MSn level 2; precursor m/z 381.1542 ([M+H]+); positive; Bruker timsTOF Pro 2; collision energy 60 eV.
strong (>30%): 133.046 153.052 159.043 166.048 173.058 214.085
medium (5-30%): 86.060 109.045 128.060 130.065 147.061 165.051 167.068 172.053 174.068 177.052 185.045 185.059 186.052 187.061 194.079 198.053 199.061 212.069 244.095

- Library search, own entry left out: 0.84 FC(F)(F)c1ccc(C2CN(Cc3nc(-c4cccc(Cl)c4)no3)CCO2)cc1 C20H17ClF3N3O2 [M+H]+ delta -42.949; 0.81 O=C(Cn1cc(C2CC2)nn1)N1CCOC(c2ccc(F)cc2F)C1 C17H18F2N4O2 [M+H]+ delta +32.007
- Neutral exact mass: 380.1460
- Candidate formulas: C18H19F3N4O2 (+2.4 ppm), C11H22FN8O4P (-4.3 ppm), C10H20F4N6O5 (+10.0 ppm); 111 CHNOPSFCl formulas within 10 ppm
- Which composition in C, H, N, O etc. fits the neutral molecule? C18H19F3N4O2
- IHD? 10
- What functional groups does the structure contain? amide; benzene ring; morpholine; trifluoromethyl
- Assigned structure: O=C(Cn1cc(C2CC2)nn1)N1CCOC(c2cccc(C(F)(F)F)c2)C1
